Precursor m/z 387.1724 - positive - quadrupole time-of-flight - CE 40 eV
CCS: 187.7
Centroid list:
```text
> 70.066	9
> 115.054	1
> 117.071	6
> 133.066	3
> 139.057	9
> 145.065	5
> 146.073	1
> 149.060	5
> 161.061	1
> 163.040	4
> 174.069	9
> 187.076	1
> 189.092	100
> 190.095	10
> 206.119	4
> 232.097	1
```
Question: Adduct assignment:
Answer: [M+H]+
Question: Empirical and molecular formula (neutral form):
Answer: C21H23FN2O4
Question: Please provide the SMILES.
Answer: COc1cc(F)cc(CNC(=O)N2CCCC2c2cccc3c2OCCO3)c1
